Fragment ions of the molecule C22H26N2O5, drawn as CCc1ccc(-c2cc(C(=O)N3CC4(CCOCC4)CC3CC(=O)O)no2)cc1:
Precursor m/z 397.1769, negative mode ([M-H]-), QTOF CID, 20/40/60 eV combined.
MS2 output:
130.067 (0.098) [C9H8N-] 154.066 (0.024) [C11H8N-]
157.054 (0.099) [C10H7NO-] 172.077 (1.000) [C11H10NO-]
397.178 (0.225) [C22H25N2O5-]
Collision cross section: 206.9
